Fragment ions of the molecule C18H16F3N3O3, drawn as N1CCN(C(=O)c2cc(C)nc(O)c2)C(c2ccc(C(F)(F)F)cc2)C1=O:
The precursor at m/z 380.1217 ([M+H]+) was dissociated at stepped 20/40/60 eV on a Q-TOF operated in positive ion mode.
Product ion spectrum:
over 30%	108.045 136.040 179.082 [C9H11N2O2+] 360.116 [C18H16F2N3O3+] 380.123 [C18H17F3N3O3+]
5 to 30%	109.052 [C6H7NO+] 127.036 224.076 [C11H10F2N2O+] 234.073 262.067 317.074 [C16H11F2N2O3+]
up to 5%	80.050 [C5H6N+]
Ion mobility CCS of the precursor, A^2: 188.2
